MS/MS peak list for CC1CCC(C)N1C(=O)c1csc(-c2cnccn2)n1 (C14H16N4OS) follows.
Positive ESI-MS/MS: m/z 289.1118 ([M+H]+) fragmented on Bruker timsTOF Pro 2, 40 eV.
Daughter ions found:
{79.0290, 2}, {135.0024, 3}, {162.0130, 23}, {190.0078, 100}, {192.0042, 7}
